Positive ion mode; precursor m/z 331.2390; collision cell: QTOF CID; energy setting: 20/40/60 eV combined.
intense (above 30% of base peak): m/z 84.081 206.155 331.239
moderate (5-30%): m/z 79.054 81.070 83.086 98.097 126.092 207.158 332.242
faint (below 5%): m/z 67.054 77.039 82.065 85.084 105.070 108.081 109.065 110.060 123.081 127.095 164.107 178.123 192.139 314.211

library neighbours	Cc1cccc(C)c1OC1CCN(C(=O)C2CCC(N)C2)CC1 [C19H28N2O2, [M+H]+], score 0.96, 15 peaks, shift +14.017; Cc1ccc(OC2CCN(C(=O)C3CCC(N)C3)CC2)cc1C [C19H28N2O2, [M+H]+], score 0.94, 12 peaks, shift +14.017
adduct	[M+H]+
formula	C20H30N2O2
fragments	206.155 C13H20NO+; 126.092 C7H12NO+; 84.081 C5H10N+; 83.086 C6H11+; 81.070 C6H9+
groups	amide, primary amine, benzene ring, piperidine
name	3-[4-(2,6-dimethylphenoxy)piperidine-1-carbonyl]cyclohexan-1-amine
smiles	Cc1cccc(C)c1OC1CCN(C(=O)C2CCCC(N)C2)CC1
